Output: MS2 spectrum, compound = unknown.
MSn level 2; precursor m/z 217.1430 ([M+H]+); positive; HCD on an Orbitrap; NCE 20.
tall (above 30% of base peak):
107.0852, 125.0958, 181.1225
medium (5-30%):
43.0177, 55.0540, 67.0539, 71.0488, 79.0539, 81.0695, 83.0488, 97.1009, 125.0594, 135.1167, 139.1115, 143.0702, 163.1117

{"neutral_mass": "216.1362", "precursor_ion": "C11H21O4+", "fragments": "181.1225 C11H17O2+, 143.0702 C7H11O3+, 125.0958 C8H13O+, 125.0594 C7H9O2+, 107.0852 C8H11+, 97.1009 C7H13+, 81.0695 C6H9+, 43.0177 C2H3O+", "neutral_losses": "H4O2 (two waters) to 181.1225", "formula": "C11H20O4", "rdbe": "2", "class": "Oxolanes", "groups": "carboxylic acid; alcohol", "smiles": "OC(CC)CC1CCC(C(C)C(=O)O)O1", "name": "Homononactinic acid"}
